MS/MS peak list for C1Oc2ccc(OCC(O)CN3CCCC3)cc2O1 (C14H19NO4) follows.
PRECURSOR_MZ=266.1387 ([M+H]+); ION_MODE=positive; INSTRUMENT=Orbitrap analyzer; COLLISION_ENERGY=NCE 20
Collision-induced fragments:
70.0647 2
84.0803 8
98.0959 3
110.0960 2
128.1065 14
151.0385 2
177.0544 3
266.1386 100
